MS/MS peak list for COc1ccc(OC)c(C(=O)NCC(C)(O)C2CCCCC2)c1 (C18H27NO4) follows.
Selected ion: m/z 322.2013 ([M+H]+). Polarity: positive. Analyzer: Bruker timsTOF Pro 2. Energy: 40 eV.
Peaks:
- tall [above 30% of base peak]: 165.056 [C9H9O3+]
- medium [5-30%]: 107.050 [C7H7O+],150.033
- short [below 5%]: 77.039 [C6H5+],81.070 [C6H9+],109.065 [C7H9O+],122.036 [C7H6O2+]
